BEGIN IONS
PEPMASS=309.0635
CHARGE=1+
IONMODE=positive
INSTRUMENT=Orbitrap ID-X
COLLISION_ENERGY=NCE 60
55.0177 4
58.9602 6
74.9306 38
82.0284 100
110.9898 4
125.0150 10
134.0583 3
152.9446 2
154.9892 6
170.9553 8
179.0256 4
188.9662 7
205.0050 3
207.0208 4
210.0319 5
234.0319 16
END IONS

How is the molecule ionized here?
[M+H]+
Candidate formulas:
C14H13ClN2O4 (-0.5 ppm), C13H5FN8O (-2.6 ppm), C7H19Cl2N4O3P (-3.1 ppm), C15H8F4N2O (-3.4 ppm), C8H17FO9S (-4.9 ppm); 34 CHNOPSFCl formulas within 5 ppm
Which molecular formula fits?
C14H13ClN2O4
Major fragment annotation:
154.9892 C7H4ClO2+; 125.0150 C7H6Cl+
Degrees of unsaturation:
9
Inferred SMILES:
CC(=O)c1cc(Cl)ccc1Oc1cc(=O)n(C)c(=O)n1C
